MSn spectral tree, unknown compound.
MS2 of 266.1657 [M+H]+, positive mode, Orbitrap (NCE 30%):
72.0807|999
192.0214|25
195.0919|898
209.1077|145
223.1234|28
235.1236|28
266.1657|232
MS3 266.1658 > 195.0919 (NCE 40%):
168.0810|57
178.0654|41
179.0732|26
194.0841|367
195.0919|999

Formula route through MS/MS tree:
C17H20N3+ -(C4H9N)-> C13H11N2+
{"formula": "C17H19N3", "class": "Organoheterocyclic compounds / Piperazinoazepines", "smiles": "CN1CCN2c3ncccc3Cc3ccccc3C2C1", "name": "mirtazapine"}
